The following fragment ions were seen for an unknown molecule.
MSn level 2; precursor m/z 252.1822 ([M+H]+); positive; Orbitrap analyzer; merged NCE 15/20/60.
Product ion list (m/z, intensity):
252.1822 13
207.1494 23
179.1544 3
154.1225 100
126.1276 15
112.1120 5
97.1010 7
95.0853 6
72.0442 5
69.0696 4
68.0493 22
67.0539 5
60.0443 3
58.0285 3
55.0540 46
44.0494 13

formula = C12H21N5O
smiles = NCc1cn(CC(=O)NCC2CCCCC2)nn1
